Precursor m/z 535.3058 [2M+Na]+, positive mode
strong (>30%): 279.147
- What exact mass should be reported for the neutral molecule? 256.1576
- Molecular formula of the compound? C16H20N2O
- Ring/double-bond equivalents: 8
- MS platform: Bruker timsTOF Pro 2
- CE: 40 eV
- Collision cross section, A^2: 231.2
